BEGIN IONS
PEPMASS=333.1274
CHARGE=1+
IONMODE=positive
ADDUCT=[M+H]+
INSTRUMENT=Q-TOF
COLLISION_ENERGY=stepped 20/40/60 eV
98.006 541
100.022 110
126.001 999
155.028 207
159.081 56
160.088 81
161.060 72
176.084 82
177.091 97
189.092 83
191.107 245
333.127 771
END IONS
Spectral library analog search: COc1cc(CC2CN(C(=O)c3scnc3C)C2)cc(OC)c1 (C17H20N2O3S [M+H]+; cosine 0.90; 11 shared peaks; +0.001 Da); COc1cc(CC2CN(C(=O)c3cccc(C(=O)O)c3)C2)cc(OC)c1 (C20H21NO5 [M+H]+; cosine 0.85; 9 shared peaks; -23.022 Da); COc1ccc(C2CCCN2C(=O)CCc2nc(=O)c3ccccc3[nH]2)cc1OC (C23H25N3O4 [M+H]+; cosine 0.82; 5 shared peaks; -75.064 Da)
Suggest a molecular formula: C17H20N2O3S
Tentative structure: COc1cc(CC2CN(C(=O)c3cnc(C)s3)C2)cc(OC)c1
